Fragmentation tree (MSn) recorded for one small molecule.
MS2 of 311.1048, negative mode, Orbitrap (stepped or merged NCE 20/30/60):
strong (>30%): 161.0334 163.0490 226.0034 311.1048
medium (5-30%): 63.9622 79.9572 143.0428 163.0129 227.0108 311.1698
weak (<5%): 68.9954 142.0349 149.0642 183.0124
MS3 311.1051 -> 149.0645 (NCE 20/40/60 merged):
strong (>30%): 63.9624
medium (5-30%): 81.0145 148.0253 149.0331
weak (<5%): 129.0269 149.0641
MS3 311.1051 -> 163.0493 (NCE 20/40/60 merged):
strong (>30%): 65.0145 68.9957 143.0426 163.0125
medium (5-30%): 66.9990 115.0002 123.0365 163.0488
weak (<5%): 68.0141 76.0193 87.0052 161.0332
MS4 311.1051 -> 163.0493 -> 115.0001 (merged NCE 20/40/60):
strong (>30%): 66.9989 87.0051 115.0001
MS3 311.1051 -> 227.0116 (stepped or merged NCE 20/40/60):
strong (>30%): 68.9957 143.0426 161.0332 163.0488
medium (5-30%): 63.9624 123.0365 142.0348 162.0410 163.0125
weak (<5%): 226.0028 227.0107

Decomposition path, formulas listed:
C12H18F3N2O2S- -(C6H5F3N2)-> C6H13O2S-
C12H18F3N2O2S- -(C6H12O2S)-> C6H6F3N2-
C12H18F3N2O2S- -(C6H12)-> C6H6F3N2O2S-
Which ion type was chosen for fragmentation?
[M-H]-
Best-fit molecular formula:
C12H19F3N2O2S
Deduced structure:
CC(C)C(C)(C)S(=O)(=O)Cc1cc(C(F)(F)F)nn1C
